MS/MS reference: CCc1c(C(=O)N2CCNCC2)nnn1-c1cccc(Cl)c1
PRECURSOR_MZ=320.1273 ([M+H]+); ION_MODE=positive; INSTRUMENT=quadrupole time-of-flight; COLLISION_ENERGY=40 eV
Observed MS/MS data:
87.092(0.18)|111.001(0.20)|138.011(0.12)|143.074(0.70)|163.019(0.15)|164.027(0.11)|166.043(0.54)|177.035(0.08)|178.043(0.84)|180.053(0.08)|191.014(0.17)|193.030(0.93)|193.053(0.14)|206.038(1.00)|206.074(0.09)|208.054(0.71).
